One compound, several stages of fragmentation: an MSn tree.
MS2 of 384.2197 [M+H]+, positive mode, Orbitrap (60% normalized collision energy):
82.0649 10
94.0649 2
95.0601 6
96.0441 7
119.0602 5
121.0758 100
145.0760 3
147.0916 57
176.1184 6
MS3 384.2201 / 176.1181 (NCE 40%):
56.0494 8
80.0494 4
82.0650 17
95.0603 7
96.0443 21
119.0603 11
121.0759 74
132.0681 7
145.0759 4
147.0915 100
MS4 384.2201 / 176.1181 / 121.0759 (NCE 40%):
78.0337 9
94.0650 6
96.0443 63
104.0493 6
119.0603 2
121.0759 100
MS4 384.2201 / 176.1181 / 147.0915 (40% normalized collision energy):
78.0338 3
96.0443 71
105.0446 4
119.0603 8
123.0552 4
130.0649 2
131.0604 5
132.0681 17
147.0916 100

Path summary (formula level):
C21H27FN5O+, minus C11H13FN2O gives C10H14N3+, minus C3H5N gives C7H9N2+
C21H27FN5O+, minus C11H13FN2O gives C10H14N3+, minus CH3N gives C9H11N2+
1. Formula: C21H26FN5O
2. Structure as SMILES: CN1CCCN(C(=O)CN2CCN(c3ccccn3)CC2)c2ccc(F)cc21
